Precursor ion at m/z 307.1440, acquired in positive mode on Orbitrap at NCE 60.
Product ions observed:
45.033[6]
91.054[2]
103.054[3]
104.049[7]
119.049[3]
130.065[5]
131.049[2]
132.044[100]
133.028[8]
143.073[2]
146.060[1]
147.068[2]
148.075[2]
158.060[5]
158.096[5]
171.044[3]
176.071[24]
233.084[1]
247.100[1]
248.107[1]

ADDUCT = [M+H]+
FORMULA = C19H18N2O2
SMILES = Cn1cc(C2c3ccccc3C(=O)N2CCO)c2ccccc21
